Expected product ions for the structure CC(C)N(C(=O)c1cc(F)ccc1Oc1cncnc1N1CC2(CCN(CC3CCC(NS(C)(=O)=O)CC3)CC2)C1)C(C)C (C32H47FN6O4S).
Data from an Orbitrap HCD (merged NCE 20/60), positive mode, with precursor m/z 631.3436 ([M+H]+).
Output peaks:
'67.054' '28' [C5H7+]; '82.065' '13' [C5H8N+]; '93.070' '14' [C7H9+]; '95.085' '87' [C7H11+]; '96.081' '23' [C6H10N+]; '110.096' '100' [C7H12N+]; '124.112' '22' [C8H14N+]; '190.030' '16'; '232.052' '23' [C11H7FN3O2+]; '244.052' '22' [C12H7FN3O2+]; '341.142' '41' [C18H18FN4O2+]; '631.344' '41' [C32H48FN6O4S+]
